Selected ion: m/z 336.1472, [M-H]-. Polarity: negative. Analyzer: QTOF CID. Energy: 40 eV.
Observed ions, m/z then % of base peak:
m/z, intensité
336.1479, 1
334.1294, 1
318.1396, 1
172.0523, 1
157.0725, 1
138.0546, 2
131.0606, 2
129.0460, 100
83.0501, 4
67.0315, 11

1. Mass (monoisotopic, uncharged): 337.1539
2. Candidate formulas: C18H19N5O2 (+1.8 ppm), C15H23ClF3N3 (+3.6 ppm), C13H20ClN9 (+4.3 ppm); 38 CHNOPSFCl formulas within 10 ppm
3. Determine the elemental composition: C18H19N5O2
4. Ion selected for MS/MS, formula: C18H18N5O2-
5. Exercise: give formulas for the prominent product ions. 129.0460 C8H5N2-, 83.0501 C5H7O-, 67.0315 C3H3N2-
6. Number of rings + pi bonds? 12
7. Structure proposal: O=C(NC1CC(Cn2cccn2)CC1O)c1cnc2cccnc2c1
